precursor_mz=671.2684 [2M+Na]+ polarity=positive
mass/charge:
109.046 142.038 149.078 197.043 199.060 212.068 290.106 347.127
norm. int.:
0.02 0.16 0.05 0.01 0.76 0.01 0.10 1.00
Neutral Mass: 324.1386
Formula: C18H17FN4O
Smiles: CN(C(=O)c1nccn2ccnc12)C(c1ccc(F)cc1)C1CC1
Instrument: Bruker timsTOF Pro 2
Collision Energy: 60 eV
Ccs: 249.7
